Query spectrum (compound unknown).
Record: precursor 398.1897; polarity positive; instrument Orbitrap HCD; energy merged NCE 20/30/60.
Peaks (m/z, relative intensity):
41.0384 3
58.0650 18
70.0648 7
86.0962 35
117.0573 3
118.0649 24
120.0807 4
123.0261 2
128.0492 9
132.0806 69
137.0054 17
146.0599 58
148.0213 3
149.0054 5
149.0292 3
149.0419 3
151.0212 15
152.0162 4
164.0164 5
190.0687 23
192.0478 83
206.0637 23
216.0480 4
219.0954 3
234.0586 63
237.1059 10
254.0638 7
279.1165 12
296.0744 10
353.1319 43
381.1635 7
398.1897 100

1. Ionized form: [M+H]+
2. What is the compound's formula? C22H27N3O2S
3. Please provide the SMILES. CCNC(C)CNC(=O)c1ccccc1SCC(=O)N1CCc2ccccc21
